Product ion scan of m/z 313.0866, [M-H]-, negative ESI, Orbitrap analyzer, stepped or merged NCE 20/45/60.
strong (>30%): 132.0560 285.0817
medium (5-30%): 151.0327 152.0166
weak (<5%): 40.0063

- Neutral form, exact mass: 314.0950
- Report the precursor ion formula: C14H13N6OS-
- Fragmentation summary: 152.0166 C7H6NOS-
- m/z 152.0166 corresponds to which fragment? C7H6NOS-
- Which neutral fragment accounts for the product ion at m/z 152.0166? C7H7N5
- Deduce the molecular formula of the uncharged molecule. C14H14N6OS
- Unsaturation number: 11
- Which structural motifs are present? amide, pyridine, thiophene
- Annotated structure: Cc1sc(-n2cnnn2)c(C(=O)NCc2ccccn2)c1C
